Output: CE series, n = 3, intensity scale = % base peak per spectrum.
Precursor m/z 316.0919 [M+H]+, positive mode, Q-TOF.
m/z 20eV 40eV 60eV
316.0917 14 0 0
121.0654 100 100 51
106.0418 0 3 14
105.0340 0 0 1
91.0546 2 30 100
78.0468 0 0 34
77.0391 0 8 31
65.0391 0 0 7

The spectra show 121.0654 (C8H9O+) as the strongest signal at low energy, with 91.0546 (C7H7+) taking its place at high energy.
1. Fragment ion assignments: 121.0654 C8H9O+; 91.0546 C7H7+; 77.0391 C6H5+
2. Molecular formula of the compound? C16H14FN3OS
3. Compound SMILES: COc1cccc(CSc2nnc(-c3ccccc3F)[nH]2)c1
4. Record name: 3-(2-fluorophenyl)-5-{[(3-methoxyphenyl)methyl]sulfanyl}-4H-1,2,4-triazole
